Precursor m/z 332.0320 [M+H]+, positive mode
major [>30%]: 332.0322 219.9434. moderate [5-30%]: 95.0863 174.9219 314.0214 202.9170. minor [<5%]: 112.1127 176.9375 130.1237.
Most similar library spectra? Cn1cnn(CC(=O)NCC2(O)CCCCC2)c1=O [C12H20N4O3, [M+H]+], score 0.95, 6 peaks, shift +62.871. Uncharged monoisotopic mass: 331.0242. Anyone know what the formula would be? C13H18BrNO2S. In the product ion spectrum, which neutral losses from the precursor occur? H2O (water) to 314.0214. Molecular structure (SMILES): C1(CO)CCC(NC(=O)Cc2cscc2Br)CC1. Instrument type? Bruker timsTOF Pro 2. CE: 20 eV. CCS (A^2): 169.7.
